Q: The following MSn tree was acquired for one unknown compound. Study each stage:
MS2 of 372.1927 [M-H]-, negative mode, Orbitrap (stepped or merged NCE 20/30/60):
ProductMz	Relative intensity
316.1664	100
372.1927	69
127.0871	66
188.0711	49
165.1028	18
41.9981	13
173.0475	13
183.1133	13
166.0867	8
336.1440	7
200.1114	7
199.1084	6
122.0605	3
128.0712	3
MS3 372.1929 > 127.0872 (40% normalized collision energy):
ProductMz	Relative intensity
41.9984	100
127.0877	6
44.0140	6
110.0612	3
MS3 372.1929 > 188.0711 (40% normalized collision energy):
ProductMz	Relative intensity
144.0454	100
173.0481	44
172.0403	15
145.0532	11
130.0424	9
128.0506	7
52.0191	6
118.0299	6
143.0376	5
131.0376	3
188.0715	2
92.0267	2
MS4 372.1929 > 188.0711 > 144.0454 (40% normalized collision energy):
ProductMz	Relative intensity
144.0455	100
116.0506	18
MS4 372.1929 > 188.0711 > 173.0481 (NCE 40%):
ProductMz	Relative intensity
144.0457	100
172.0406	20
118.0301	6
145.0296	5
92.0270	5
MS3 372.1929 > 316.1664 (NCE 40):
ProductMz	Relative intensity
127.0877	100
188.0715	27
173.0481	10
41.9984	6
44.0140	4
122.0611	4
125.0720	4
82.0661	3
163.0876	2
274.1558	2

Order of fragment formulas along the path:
C20H26N3O4- -(C14H15NO3)-> C6H11N2O-
C20H26N3O4- -(C9H16N2O2)-> C11H10NO2- -(C2H4O)-> C9H6NO-
C20H26N3O4- -(C9H16N2O2)-> C11H10NO2- -(CH3)-> C10H7NO2-
C20H26N3O4- -(C3H4O)-> C17H22N3O3-
Best-fit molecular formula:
C20H27N3O4
Predicted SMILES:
CCC(=O)N1CCCCC1C(=O)NC1CC(=O)N(c2cccc(OC)c2)C1
